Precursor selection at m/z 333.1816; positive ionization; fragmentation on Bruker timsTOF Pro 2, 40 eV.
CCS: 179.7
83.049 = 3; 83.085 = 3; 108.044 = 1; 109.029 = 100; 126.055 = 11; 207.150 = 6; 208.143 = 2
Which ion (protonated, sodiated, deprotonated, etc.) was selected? [M+H]+. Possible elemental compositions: C10H26ClFN6O3 (+1.3 ppm), C18H24N2O4 (+2.2 ppm), C17H29ClO4 (-3.4 ppm), C9H23F3N8S (+7.5 ppm); 35 CHNOPSFCl formulas within 10 ppm. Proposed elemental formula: C18H24N2O4. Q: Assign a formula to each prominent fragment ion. 207.150 C12H19N2O+, 126.055 C6H8NO2+, 109.029 C6H5O2+, 83.085 C6H11+. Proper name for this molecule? N-{2,3-dimethyl-1-[(2-methylfuran-3-yl)formamido]butan-2-yl}-2-methylfuran-3-carboxamide. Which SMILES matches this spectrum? Cc1occc1C(=O)NCC(C)(NC(=O)c1ccoc1C)C(C)C.
